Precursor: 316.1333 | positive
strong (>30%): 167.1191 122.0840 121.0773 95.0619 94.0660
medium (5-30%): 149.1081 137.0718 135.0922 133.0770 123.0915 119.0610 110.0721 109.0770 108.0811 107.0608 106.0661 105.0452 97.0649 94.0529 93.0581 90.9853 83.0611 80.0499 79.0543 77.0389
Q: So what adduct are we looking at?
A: [M+H]+
Q: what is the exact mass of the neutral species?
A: 315.1253
Q: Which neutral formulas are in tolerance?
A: C8H16F3N7O3 (-2.1 ppm), C13H21N3O4S (+2.4 ppm), C11H23FNO6P (+4.2 ppm), C14H22FN3S2 (+6.7 ppm), C9H14F5N7 (+9.3 ppm); 45 CHNOPSFCl formulas within 10 ppm
Q: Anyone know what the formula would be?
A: C13H21N3O4S
Q: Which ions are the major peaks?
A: 167.1191 C9H15N2O+, 137.0718 C7H9N2O+, 122.0840 C7H10N2+, 121.0773 C7H9N2+, 107.0608 C6H7N2+, 95.0619 C5H7N2+, 94.0660 C6H8N+, 83.0611 C4H7N2+
Q: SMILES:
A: Cn1nccc1C1OCCCC1CNS(=O)(=O)C1COC1
Q: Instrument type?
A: Bruker timsTOF Pro 2
Q: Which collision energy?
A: 60 eV
